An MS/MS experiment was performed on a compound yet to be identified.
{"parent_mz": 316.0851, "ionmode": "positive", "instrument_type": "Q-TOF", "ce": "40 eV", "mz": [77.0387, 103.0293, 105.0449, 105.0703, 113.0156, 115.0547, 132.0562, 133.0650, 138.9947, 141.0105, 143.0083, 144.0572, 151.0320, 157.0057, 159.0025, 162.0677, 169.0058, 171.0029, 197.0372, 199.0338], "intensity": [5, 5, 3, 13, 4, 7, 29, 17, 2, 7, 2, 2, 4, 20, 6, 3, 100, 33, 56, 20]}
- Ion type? [M+H]+
- Top-ranked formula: C16H14ClN3O2
- Enter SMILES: c1(CNc2ccc(C#N)cn2)cc(Cl)c2c(c1)OCCCO2
